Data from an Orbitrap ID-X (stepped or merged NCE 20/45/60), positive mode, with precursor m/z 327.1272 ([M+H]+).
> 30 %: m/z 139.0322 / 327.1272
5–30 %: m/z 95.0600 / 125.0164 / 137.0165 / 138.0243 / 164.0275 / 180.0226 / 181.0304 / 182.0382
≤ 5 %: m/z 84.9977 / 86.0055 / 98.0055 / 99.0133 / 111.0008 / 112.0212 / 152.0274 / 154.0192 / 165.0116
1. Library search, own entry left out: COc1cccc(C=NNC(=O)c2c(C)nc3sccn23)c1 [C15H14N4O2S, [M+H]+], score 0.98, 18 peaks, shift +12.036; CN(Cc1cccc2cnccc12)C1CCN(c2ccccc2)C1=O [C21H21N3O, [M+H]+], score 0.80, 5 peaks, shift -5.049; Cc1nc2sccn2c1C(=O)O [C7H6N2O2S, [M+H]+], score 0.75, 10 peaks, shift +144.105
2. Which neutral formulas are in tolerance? C17H18N4OS (-0.6 ppm), C18H24Cl2O (-1.5 ppm), C12H18F4N4S (+3.4 ppm), C12H22O10 (-4.2 ppm); 26 CHNOPSFCl formulas within 5 ppm
3. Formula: C17H18N4OS
4. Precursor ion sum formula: C17H19N4OS+
5. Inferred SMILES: Cc1nc2sccn2c1C(=O)NN=Cc1ccc(C(C)C)cc1
